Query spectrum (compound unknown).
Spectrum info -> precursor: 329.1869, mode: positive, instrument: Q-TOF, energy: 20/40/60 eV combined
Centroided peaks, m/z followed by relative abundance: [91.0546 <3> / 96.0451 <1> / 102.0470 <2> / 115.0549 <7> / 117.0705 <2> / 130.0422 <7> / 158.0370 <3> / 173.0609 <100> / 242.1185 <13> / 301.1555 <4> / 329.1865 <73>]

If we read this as [M+H]+, the neutral should be 329.1869 - 1.0073 = 328.1796 Da.
Even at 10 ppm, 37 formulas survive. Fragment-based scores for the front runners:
C12H24N8OS +0.7 ppm, 100%
C19H24N2O3 +2.8 ppm, 100%
C14H25ClN6O +5.4 ppm, 95%
Fragment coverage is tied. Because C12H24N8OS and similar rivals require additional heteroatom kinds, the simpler C19H24N2O3 is chosen (+2.8 ppm; RDBE 9).
Sub-formulas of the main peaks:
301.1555 C17H21N2O3+, loss of ethylene (C2H4)
242.1185 C15H16NO2+, loss of C4H9NO
173.0609 C11H9O2+, loss of C8H16N2O
130.0422 C9H6O+, loss of C10H19N2O2
115.0549 C9H7+, loss of C10H18N2O3
91.0546 C7H7+, loss of C12H18N2O3; benzyl/tropylium
We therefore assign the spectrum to CCc1ccc2occ(C(=O)N3CCC(N4CCC(O)C4)C3)c2c1, a compound of formula C19H24N2O3.
